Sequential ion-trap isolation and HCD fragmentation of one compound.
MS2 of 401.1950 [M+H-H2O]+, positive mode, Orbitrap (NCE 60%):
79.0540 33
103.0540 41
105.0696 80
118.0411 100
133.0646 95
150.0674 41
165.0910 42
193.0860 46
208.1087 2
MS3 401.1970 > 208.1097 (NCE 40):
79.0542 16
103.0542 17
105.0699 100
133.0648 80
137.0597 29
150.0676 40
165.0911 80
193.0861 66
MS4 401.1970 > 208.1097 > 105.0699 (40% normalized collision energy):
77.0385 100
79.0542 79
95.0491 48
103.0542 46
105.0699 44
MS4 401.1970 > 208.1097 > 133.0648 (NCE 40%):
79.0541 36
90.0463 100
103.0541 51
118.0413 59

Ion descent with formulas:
C23H29O6+ -(C11H13O3)-> C12H16O3+ -(C4H7O3)-> C8H9+
C23H29O6+ -(C11H13O3)-> C12H16O3+ -(C3H7O2)-> C9H9O+
Q: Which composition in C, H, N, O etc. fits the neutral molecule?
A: C23H30O7
Q: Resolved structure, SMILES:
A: C=CCc1cc(OC)c(OC(C)C(O)c2cc(OC)c(OC)c(OC)c2)c(OC)c1
Q: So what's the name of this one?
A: 2-(4-Allyl-2,6-dimethoxyphenoxy)-1-(3,4,5-trimethoxyphenyl)-1-propanol
